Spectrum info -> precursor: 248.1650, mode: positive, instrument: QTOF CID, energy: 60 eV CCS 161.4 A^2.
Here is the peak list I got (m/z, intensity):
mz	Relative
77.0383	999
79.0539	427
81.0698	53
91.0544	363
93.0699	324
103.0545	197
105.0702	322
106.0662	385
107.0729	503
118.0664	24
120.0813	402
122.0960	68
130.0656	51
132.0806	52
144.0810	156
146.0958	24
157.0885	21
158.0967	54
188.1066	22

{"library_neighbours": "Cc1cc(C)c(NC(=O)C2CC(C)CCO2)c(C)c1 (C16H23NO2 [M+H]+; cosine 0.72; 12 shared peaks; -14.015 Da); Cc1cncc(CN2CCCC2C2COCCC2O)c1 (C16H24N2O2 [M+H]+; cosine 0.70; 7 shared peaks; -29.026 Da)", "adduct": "[M+H]+", "formula": "C15H21NO2", "smiles": "Cc1ccc(NC(=O)C2CCOC(C)C2)cc1C", "name": "N-(3,4-dimethylphenyl)-2-methyloxane-4-carboxamide"}
